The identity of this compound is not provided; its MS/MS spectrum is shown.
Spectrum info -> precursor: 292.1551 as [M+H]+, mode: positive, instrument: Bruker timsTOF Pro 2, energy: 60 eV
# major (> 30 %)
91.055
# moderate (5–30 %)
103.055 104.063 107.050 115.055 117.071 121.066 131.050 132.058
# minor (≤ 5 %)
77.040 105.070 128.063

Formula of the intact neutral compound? C16H21NO4. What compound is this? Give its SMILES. COc1ccccc1CC(CNC(=O)C1CCC1)C(=O)O.
